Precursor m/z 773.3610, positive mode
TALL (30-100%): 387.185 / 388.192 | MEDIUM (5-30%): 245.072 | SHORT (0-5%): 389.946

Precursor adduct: [2M+H]+. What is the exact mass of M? 386.1776. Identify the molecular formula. C20H26N4O2S. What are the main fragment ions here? 387.185 C20H27N4O2S+. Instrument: Bruker timsTOF Pro 2. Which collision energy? stepped 20/40/60 eV. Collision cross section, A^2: 269.5.
